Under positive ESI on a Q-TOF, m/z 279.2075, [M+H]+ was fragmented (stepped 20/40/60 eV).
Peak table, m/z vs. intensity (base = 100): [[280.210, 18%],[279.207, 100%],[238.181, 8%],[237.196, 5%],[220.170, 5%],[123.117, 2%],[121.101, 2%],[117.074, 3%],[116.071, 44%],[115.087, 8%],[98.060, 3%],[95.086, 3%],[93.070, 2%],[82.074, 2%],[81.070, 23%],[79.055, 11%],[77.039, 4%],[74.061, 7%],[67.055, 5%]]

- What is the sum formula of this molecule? C16H26N2O2
- Rings/DBs: 5
- Substructures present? amide
- Compound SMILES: C(CC(=O)NC1CN(C(C)=O)C1)(C1CCC1)C1CCC1
